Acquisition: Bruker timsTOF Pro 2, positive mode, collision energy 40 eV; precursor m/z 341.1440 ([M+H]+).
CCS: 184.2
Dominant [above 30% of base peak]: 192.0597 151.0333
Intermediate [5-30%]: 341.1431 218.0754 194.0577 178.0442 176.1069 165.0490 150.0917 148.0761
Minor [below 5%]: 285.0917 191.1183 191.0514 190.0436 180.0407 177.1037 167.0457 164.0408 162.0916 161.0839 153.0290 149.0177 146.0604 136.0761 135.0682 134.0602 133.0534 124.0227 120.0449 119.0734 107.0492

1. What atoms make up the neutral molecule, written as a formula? C18H20N4OS
2. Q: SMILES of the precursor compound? COc1cccc(N2CCN(c3ncnc4c(C)csc34)CC2)c1
3. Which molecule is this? 1-(3-methoxyphenyl)-4-{7-methylthieno[3,2-d]pyrimidin-4-yl}piperazine
